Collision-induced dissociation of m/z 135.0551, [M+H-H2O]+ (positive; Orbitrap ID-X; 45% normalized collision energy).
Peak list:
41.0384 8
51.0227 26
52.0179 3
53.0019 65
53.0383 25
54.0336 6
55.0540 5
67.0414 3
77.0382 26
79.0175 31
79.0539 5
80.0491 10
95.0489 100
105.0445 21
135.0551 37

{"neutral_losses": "CH2O (formaldehyde) to 105.0445", "formula": "C7H8N2O2", "smiles": "O=C(O)c1cc2n(n1)CCC2"}
